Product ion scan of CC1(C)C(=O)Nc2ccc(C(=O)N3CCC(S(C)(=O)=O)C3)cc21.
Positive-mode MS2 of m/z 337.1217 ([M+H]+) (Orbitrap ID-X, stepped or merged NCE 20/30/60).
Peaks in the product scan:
117.057: 6
132.080: 5
145.052: 3
160.075: 29
173.047: 8
178.086: 5
188.071: 100
337.122: 4
